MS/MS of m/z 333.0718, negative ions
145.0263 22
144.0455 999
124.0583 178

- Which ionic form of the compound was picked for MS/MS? [M-H]-
- Candidate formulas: C16H15FN2O3S (+1.0 ppm), C15H14N2O7 (-3.1 ppm), C11H10F4N6O2 (-3.2 ppm), C19H14N2O2S (+4.4 ppm), C11H24ClO5PS (+6.0 ppm); 98 CHNOPSFCl formulas within 10 ppm
- What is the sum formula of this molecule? C16H15FN2O3S
- Major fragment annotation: 144.0455 C9H6NO-; 124.0583 C7H7FN-
- Annotated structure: CN(C(=O)NC1CS(=O)(=O)c2ccccc21)c1ccc(F)cc1
- Library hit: 3-(1,1-dioxo-2,3-dihydro-1lambda6-benzothiophen-3-yl)-1-(4-fluorophenyl)-1-methylurea
- Instrument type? Bruker timsTOF Pro 2
- Collision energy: 20 eV
- Collision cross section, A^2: 176.0
